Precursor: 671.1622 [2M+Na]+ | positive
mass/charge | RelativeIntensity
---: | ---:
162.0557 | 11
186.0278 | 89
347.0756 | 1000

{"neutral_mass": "324.0859", "formula": "C16H12N4O4", "fragments": "186.0278 C7H5N3NaO2+", "smiles": "Cc1oc(-c2ccco2)nc1Cn1c(-c2ccccn2)noc1=O", "name": "4-{[2-(furan-2-yl)-5-methyl-1,3-oxazol-4-yl]methyl}-3-(pyridin-2-yl)-4,5-dihydro-1,2,4-oxadiazol-5-one", "instrument": "Bruker timsTOF Pro 2", "collision_energy": "stepped 20/40/60 eV", "ccs": "244.3"}
